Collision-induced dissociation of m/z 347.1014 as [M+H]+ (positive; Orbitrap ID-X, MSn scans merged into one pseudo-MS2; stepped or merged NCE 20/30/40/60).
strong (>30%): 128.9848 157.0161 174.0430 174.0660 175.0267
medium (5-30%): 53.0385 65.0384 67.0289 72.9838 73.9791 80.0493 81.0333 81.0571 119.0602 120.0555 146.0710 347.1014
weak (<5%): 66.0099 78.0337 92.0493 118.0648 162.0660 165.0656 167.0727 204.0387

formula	C15H15ClN6O2
smiles	CCn1cc(Cl)c(C(=O)N2CCc3nc4cc[nH]n4c(=O)c3C2)n1
